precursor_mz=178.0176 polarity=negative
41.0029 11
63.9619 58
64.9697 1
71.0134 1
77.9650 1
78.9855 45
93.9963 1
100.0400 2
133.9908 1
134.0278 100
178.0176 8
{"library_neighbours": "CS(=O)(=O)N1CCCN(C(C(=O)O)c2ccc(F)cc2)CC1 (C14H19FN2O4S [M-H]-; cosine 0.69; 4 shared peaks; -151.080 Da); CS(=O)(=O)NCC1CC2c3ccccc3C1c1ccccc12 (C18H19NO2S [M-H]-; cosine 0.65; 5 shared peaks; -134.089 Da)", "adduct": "[M-H]-", "formula": "C5H9NO4S", "fragments": "134.0278 C4H8NO2S-; 78.9855 CH3O2S-; 63.9619 O2S-; 41.0029 C2HO-", "smiles": "CS(=O)(=O)N1CC(C(=O)O)C1", "instrument": "Orbitrap ID-X", "collision_energy": "stepped or merged NCE 20/30/60"}
